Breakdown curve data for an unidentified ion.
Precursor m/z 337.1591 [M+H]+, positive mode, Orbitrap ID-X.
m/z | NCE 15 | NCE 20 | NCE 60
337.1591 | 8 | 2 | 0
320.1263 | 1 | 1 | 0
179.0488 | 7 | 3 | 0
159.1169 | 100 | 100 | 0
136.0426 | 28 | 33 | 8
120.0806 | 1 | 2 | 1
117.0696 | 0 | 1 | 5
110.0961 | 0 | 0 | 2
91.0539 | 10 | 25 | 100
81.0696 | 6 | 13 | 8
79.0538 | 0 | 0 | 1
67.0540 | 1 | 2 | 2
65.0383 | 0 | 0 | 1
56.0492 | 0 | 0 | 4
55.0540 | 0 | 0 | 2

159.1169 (C12H15+) dominates at low energy and 91.0539 (C7H7+) at high energy.
Interpreted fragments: 159.1169 C12H15+; 136.0426 C4H10NO2S+; 91.0539 C7H7+; 81.0696 C6H9+
Empirical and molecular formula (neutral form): C17H24N2O3S
Translate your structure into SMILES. O=C(NC(c1ccccc1)C1CCCC1)N1CCS(=O)(=O)CC1
